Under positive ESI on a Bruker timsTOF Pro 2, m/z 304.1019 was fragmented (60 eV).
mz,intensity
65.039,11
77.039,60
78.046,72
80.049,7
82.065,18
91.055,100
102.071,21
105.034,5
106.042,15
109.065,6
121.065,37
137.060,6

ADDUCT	[M+H]+
NEUTRAL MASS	303.0941
CANDIDATE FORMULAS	C13H18FNO4S (+1.9 ppm), C8H13F4N5O3 (-2.7 ppm), C15H20Cl2FN (-3.5 ppm), C7H19FN5O3PS (+5.3 ppm), C9H18FNO9 (-6.4 ppm); 43 CHNOPSFCl formulas within 10 ppm
FORMULA	C13H18FNO4S
FRAGMENTS	121.065 C8H9O+, 102.071 C5H9FN+, 91.055 C7H7+, 78.046 C6H6+, 77.039 C6H5+
DIAGNOSTIC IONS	77.039 = phenyl
SMILES	COc1ccc(S(=O)(=O)N2CC(F)CC2CO)c(C)c1
